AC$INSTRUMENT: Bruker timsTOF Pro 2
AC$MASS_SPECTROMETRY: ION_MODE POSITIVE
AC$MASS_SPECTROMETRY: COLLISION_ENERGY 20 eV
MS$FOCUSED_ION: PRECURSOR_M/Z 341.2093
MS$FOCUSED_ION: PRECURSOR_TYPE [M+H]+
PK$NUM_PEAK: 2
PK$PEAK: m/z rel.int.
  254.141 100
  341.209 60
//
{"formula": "C18H24N6O", "groups": "amide; tertiary amine; nitrile; pyridine; piperazine; imidazole", "smiles": "CC(C)NC(=O)C(C)N1CCN(c2nc3ccccn3c2C#N)CC1"}
